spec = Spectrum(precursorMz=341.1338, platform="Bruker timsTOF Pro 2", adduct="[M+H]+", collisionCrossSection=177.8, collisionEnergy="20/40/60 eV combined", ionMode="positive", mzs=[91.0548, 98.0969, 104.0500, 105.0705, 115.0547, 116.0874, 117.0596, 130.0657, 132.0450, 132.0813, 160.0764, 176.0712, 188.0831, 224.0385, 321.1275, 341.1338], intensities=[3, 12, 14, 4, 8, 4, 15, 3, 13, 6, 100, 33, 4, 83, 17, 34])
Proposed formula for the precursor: C16H22FN2O3S+. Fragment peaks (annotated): 321.1275 C16H21N2O3S+, 224.0385 C10H10NO3S+, 117.0596 C5H11NS+, 104.0500 C7H6N+, 98.0969 C6H12N+. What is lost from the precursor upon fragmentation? FH (hydrogen fluoride) to 321.1275. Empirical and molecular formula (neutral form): C16H21FN2O3S. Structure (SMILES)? CC1(F)CCCN(S(=O)(=O)c2ccc(N3CCCC3=O)cc2)C1.
